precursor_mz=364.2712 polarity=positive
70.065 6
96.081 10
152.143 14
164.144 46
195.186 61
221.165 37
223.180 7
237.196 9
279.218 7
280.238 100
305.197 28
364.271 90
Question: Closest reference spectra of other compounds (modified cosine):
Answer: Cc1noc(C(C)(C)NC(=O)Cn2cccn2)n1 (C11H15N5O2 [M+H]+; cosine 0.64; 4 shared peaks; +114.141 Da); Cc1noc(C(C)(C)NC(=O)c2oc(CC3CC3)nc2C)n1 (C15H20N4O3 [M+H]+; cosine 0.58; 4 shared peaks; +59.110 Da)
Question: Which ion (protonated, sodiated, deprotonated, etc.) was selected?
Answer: [M+H]+
Question: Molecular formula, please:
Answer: C19H33N5O2
Question: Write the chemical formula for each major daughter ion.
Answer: 280.238 C16H30N3O+, 195.186 C12H23N2+, 164.144 C11H18N+
Question: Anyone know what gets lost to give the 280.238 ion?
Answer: C3H4N2O
Question: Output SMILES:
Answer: c1(C)noc(CN2CCC(C3CCCCCN3C(=O)NC(C)C)CC2)n1
Question: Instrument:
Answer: Bruker timsTOF Pro 2
Question: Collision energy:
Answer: stepped 20/40/60 eV
Question: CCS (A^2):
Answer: 189.4
